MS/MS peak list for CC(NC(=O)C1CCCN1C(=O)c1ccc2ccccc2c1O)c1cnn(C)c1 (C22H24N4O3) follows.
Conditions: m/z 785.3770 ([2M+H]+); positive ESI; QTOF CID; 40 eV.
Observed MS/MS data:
83.0613 (27) "C4H7N2+"
109.0758 (100) "C6H9N2+"
285.1224 (50) "C16H17N2O3+"
